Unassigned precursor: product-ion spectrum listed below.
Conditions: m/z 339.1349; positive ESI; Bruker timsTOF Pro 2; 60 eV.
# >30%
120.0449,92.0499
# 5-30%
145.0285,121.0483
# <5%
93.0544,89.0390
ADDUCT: [M+H]+
FORMULA: C19H18N2O4
SMILES: O=C(NCCCO)c1ccc(NC(=O)c2coc3ccccc23)cc1
